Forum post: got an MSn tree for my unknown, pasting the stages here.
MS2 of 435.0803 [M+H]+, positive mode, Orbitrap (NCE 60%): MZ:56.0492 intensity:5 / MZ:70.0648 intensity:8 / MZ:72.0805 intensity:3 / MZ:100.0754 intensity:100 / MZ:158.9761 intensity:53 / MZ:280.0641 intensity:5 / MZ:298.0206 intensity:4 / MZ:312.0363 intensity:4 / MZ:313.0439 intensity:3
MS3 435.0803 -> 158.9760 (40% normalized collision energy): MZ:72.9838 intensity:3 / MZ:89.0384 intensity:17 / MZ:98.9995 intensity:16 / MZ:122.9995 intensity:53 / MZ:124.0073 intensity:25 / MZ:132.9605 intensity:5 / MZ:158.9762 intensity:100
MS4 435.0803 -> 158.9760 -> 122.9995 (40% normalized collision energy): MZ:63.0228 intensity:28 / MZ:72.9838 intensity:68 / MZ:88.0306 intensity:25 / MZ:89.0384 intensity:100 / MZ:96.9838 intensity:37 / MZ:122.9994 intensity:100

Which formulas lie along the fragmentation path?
C20H21Cl2N4OS+ -(C13H16N4OS)-> C7H5Cl2+ -(ClH)-> C7H4Cl+
So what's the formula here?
C20H20Cl2N4OS
Which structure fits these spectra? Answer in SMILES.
Clc1cccc(Cl)c1CSc1nnc(CN2CCOCC2)n1-c1ccccc1
